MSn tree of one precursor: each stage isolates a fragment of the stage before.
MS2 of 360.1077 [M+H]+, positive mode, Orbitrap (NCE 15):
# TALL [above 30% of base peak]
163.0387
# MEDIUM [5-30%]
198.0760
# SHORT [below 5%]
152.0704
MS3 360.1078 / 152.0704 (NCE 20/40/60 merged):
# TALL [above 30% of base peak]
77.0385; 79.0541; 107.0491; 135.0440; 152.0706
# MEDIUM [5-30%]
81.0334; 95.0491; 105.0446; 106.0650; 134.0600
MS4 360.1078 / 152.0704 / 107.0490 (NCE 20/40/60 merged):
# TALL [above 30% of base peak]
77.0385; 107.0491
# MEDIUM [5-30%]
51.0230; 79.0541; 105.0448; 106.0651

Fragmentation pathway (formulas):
C18H18NO7+, minus C10H8O5 gives C8H10NO2+, minus CH3NO gives C7H7O+
1. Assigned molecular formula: C18H17NO7
2. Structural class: Organic acids and derivatives > Carboxylic acids and derivatives > Amino acids, peptides, and analogues
3. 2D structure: O=C(C=Cc1ccc(O)c(O)c1)NC(Cc1ccc(O)c(O)c1)C(=O)O
4. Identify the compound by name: trans-Clovamide
